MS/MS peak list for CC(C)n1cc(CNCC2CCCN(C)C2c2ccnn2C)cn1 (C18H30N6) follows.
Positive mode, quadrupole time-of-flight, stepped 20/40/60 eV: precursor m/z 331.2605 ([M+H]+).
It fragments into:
81.0450:57[C4H5N2+] 95.0605:7[C5H7N2+] 110.0718:5[C5H8N3+] 123.0922:100[C7H11N2+] 149.1082:18[C9H13N2+] 152.1189:17[C8H14N3+] 180.1502:44[C10H18N3+] 192.1502:3[C11H18N3+] 302.2351:3[C17H28N5+] 331.2619:11[C18H31N6+]
CCS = 184.5
